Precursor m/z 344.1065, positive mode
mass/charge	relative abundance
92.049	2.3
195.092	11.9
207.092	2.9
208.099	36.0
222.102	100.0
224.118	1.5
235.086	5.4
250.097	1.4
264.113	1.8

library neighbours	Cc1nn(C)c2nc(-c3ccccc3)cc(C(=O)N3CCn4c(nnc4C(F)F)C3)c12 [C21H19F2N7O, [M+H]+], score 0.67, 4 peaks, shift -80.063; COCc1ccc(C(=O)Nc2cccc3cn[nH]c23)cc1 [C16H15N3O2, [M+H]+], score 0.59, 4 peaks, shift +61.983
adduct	[M+H]+
formula	C17H17N3O3S
fragments	235.086 C15H11N2O+, 222.102 C14H12N3+, 195.092 C13H11N2+
smiles	CS(=O)(=O)CC(=O)NCc1ccc(-n2cnc3ccccc32)cc1
instrument	Orbitrap ID-X
collision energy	NCE 60
